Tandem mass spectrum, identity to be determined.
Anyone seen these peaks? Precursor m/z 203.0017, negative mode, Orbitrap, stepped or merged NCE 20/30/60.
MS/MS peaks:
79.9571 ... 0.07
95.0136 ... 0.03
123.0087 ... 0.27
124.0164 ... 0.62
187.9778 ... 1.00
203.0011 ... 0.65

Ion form [M-H]-; neutral M computed as 203.0017 + 1.0073 = 204.0090.
Candidates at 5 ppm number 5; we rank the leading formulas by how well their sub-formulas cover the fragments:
C7H8O5S -1.3 ppm, 100%
C5H10F2O2S2 -0.3 ppm, 95%
C9H5N2O2P +0.6 ppm, 52%
C10H5ClN2O -0.3 ppm, 50%
C5H2F2N4O3 -2.5 ppm, 0%
Assigning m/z 79.9571 as O3S- works for C7H8O5S; the same peak has no subformula in C5H10F2O2S2.
Formula C7H8O5S matches the most product ion signal (-1.3 ppm, 4 rings plus double bonds).
Product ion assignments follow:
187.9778 C6H4O5S-, loss of a methyl radical (CH3)
79.9571 O3S-, loss of C7H7O2; SO3 radical anion
So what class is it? Methoxyphenols
So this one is 4-hydroxy-3-methoxybenzenesulfonic acid, C7H8O5S, with SMILES COc1cc(S(=O)(=O)O)ccc1O.
